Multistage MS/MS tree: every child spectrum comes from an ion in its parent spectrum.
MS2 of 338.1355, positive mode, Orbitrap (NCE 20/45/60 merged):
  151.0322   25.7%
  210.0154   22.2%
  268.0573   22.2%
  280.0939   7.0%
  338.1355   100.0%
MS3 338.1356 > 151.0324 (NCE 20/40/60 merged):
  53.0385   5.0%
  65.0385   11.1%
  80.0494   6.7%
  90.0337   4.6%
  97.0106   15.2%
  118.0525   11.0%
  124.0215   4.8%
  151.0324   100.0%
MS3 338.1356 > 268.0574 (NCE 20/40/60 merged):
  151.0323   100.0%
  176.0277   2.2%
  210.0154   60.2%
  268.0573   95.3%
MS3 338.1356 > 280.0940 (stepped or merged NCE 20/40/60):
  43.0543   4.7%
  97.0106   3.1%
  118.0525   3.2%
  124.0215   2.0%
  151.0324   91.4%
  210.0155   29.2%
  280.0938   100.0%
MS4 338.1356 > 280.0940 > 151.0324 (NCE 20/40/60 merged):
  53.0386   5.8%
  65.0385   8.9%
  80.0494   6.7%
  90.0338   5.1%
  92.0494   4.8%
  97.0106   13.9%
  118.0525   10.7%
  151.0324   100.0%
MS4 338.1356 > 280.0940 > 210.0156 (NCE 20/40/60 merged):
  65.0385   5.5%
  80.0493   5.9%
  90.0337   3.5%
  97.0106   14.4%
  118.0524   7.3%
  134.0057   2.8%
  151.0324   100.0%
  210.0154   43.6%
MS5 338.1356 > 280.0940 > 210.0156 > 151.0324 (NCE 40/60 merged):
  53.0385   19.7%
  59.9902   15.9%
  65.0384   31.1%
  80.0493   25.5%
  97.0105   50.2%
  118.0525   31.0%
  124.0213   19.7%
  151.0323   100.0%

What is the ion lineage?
C16H24N3OS2+ -(C5H10)-> C11H14N3OS2+
C16H24N3OS2+ -(C3H6O)-> C13H18N3S2+ -(C5H10)-> C8H8N3S2+ -(CHNS)-> C7H7N2S+
adduct	[M+H]+
formula	C16H23N3OS2
smiles	CC(C)CCSc1nc(N)c2c3c(sc2n1)COC(C)(C)C3
